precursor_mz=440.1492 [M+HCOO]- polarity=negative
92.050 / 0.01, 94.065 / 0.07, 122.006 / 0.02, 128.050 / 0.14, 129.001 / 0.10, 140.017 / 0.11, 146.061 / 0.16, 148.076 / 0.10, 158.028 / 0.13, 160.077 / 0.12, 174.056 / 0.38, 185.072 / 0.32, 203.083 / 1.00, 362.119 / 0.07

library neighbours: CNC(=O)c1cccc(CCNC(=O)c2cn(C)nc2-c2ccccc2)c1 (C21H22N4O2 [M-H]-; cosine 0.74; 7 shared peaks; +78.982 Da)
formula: C18H25N3O5S
precursor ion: C19H26N3O7S-
smiles: CNC(=O)c1cccc(CCNC(=O)N2CC3C(OC)CS(=O)(=O)C3C2)c1
instrument: Bruker timsTOF Pro 2
collision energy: 40 eV
ccs: 191.9
